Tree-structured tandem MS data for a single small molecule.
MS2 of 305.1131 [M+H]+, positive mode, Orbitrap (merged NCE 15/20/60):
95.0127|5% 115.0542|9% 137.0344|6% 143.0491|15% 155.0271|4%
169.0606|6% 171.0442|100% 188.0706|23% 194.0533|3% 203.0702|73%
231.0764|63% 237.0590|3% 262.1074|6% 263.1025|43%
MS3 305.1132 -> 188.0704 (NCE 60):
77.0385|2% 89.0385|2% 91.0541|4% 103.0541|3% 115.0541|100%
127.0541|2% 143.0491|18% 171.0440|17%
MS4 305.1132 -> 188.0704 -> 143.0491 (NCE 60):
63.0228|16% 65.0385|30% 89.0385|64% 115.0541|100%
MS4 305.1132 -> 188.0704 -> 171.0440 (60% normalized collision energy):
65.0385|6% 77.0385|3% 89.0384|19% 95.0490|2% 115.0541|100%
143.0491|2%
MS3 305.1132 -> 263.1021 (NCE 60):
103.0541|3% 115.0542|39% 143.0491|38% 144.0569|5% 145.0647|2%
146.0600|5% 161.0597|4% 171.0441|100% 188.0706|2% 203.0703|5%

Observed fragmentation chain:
C15H17N2O5+ -(C4H7NO3)-> C11H10NO2+ -(CH3NO)-> C10H7O+
C15H17N2O5+ -(C4H7NO3)-> C11H10NO2+ -(H3N)-> C11H7O2+
C15H17N2O5+ -(C2H2O)-> C13H15N2O4+
- What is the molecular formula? C15H16N2O5
- Structure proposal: COC(=O)C1C2c3ccccc3OC1(C)NC(=O)N2C(C)=O
- Give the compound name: (Chimeric precursor selection)
